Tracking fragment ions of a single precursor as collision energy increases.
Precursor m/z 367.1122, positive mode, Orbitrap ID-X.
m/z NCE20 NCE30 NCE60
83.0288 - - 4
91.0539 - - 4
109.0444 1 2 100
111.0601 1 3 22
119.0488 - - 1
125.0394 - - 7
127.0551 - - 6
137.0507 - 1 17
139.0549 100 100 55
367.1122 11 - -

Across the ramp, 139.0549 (C8H8FO+) is the base peak at the low end and 109.0444 (C7H6F+) at the high end.
Precursor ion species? [M+H]+. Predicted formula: C17H19FN2O4S. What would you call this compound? 1-[(3-FLUORO-4-METHOXYPHENYL)METHYL]-3-(PYRROLIDINE-1-SULFONYL)-1,2-DIHYDROPYRIDIN-2-ONE. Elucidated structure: n1(Cc2ccc(OC)c(F)c2)cccc(S(=O)(=O)N2CCCC2)c1=O.
